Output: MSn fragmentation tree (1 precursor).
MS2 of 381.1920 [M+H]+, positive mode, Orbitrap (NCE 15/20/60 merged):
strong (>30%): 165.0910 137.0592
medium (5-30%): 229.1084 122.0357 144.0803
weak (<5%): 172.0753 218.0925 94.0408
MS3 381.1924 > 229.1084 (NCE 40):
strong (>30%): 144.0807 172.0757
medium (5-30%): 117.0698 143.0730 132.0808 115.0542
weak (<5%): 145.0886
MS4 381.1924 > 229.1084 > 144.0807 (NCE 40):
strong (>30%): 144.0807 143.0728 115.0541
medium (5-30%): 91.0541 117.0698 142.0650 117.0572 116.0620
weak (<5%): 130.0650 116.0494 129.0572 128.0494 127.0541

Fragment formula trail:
C21H25N4O3+ -(C9H12O2)-> C12H13N4O+ -(C2H3N3O)-> C10H10N+
Deduce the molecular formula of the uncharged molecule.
C21H24N4O3
What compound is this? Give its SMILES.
CCOc1cc(CNC(=O)c2cn(-c3ccc(C)c(C)c3)nn2)ccc1OC
